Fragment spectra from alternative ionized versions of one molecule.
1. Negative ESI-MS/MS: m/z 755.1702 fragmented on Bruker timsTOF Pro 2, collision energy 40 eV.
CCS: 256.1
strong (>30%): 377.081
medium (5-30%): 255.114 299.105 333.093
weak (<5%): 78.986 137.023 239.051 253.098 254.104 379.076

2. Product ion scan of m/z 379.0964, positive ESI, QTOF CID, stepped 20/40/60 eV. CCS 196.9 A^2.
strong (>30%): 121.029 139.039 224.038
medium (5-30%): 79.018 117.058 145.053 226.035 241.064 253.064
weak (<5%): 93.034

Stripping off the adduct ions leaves 378.0887 from 755.1702 as [2M-H]-, 378.0891 from 379.0964 as [M+H]+.
1. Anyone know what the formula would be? C17H18N2O6S
2. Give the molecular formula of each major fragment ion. from the [M+H]+ precursor, 224.038 C10H10NO3S+, 145.053 C9H7NO+, 139.039 C7H7O3+, 121.029 C7H5O2+, 117.058 C8H7N+
3. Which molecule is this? 5-{[(1-methanesulfonyl-2,3-dihydro-1H-indol-5-yl)formamido]methyl}-2-methylfuran-3-carboxylic acid
4. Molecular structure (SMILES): Cc1oc(CNC(=O)c2ccc3c(c2)CCN3S(C)(=O)=O)cc1C(=O)O
